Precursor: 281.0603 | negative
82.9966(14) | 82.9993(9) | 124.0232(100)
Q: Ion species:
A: [M-H]-
Q: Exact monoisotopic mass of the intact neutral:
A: 282.0674
Q: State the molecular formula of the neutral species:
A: C12H14N2O4S
Q: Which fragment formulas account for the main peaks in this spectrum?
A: 124.0232 C6H6NS-
Q: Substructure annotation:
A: carboxylic acid, amide, morpholine, thiazole
Q: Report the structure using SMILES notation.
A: O=C(O)C1COCCN1C(=O)c1csc(C2CC2)n1
Q: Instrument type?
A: Bruker timsTOF Pro 2
Q: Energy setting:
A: 60 eV
Q: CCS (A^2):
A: 169.0
